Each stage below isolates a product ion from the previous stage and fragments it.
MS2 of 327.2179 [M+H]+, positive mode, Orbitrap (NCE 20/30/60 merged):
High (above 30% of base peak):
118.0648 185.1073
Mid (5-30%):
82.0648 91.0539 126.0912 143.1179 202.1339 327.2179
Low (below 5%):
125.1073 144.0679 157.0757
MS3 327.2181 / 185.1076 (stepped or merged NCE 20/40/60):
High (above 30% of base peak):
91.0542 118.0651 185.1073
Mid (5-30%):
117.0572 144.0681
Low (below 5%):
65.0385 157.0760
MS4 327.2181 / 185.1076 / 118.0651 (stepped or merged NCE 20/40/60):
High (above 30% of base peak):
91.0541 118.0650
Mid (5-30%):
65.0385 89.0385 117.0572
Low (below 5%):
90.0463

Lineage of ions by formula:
C19H27N4O+, minus C7H14N2O gives C12H13N2+
Top-ranked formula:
C19H26N4O
What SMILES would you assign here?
C(CC1CCNC1)C(=O)NC(CC)c1ncc(-c2ccccc2)[nH]1
